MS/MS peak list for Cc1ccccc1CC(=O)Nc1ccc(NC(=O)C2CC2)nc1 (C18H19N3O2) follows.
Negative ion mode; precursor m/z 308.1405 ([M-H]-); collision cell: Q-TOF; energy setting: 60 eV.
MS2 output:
90.000 3
102.036 2
105.071 24
106.041 33
107.048 48
119.022 3
131.050 3
134.036 100
135.019 6
160.014 6
173.022 2
174.033 4
176.083 2
200.046 3
200.050 3
202.064 27
222.105 2
